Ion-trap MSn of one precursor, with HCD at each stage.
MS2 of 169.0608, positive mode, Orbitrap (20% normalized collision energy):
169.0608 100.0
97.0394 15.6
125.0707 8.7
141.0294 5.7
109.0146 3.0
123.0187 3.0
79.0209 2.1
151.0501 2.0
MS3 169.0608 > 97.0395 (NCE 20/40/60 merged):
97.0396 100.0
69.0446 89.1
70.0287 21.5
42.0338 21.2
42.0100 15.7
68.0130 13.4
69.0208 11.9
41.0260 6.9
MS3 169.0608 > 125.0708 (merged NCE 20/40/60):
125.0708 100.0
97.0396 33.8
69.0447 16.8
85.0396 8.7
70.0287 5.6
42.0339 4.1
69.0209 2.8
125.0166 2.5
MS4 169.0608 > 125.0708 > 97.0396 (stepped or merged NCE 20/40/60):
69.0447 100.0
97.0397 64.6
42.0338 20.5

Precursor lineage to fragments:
C7H9N2O3+ -(C3H4O2)-> C4H5N2O+
C7H9N2O3+ -(CO2)-> C6H9N2O+ -(C2H4)-> C4H5N2O+
ADDUCT	[M+H]+
FORMULA	C7H8N2O3
NAME	6,7-DIHYDRO-5H-PYRAZOLO[5,1-B][1,3]OXAZINE-3-CARBOXYLIC ACID
SMILES	O=C(O)c1cnn2c1OCCC2
